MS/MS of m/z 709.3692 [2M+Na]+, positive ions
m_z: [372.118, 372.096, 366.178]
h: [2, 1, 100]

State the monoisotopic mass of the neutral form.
343.1896
Based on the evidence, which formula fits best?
C19H25N3O3
Assign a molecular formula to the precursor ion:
C38H50N6NaO6+
rdbe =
9
MS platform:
Bruker timsTOF Pro 2
Which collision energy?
60 eV
CCS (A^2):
264.0
